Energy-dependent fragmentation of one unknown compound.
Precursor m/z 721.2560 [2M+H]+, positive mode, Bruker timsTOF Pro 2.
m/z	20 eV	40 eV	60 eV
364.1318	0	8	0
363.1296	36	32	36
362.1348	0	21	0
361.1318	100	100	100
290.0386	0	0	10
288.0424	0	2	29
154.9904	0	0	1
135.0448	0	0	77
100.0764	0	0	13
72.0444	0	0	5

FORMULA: C19H21ClN2O3
SMILES: CCN(CC)C(=O)c1ccc(NC(=O)c2ccc(OC)cc2)cc1Cl
